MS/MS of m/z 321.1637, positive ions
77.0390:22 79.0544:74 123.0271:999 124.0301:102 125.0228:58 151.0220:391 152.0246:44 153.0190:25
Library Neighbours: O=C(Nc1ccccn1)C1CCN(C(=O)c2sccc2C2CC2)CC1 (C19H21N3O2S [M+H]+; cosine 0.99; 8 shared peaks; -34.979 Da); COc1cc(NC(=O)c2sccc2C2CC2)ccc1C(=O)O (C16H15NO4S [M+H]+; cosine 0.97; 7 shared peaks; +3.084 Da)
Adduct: [M+H]+
Neutral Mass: 320.1558
Formula: C17H24N2O2S
Fragments: 151.0220 C8H7OS+, 123.0271 C7H7S+
Smiles: s1ccc(C2CC2)c1C(=O)N1CCC(NC(=O)C(C)C)CC1
Instrument: Bruker timsTOF Pro 2
Collision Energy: 40 eV
Ccs: 175.9
